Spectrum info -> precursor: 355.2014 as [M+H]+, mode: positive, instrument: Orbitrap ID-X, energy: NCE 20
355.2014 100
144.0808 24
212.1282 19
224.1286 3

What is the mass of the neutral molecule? 354.1943. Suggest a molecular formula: C21H26N2O3. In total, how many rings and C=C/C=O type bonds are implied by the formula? 10. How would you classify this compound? Alkaloids and derivatives > Yohimbine alkaloids. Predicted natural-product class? Alkaloids / Tryptophan alkaloids. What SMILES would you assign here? O=C(OC)C1C(O)CCC2CN3CCc4c([nH]c5ccccc45)C3CC21. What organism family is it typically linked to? Apocynaceae.
